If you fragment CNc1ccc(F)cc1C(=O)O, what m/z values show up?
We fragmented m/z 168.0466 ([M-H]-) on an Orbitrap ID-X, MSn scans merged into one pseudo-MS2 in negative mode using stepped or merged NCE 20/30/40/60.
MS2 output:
mz,RelativeIntensity
95.0299,16
110.0409,21
124.0563,100
168.0458,70
